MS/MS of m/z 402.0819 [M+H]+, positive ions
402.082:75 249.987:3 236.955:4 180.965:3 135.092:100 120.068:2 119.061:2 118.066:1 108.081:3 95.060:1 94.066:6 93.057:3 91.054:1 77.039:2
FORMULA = C19H20BrN3O2
FRAGMENTS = 236.955 C10H6BrO2+; 180.965 C8H6Br+; 135.092 C8H11N2+; 94.066 C6H8N+
SMILES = Cc1cc(Br)cc2cc(C(=O)N(C)C3CCCc4c3cnn4C)oc12
INSTRUMENT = Bruker timsTOF Pro 2
COLLISION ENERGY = stepped 20/40/60 eV
CCS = 196.3
